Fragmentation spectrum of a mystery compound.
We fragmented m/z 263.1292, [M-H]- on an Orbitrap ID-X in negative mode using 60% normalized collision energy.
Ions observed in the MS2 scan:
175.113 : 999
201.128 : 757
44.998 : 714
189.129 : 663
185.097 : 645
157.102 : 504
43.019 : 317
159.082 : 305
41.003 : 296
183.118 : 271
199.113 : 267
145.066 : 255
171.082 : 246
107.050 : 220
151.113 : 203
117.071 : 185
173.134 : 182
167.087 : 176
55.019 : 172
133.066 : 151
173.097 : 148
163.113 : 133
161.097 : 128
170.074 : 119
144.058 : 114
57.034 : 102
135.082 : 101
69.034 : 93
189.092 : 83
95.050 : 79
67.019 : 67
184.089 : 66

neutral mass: 264.1362
precursor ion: C15H19O4-
formula: C15H20O4
name: Blennin B
smiles: C1(=O)OC(O)C2=C1CC(C)=C1CC(C)(C)CC1C2O
reported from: Lactarius blennius
